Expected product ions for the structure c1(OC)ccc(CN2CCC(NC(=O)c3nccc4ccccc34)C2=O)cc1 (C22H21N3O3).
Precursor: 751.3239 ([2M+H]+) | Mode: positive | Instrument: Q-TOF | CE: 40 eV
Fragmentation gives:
121.065; 28 C8H9O+ | 240.112; 4 C14H14N3O+ | 268.110; 4 C15H14N3O2+ | 358.156; 2 C22H20N3O2+ | 376.167; 100 C22H22N3O3+
Ion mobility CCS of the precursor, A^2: 263.7
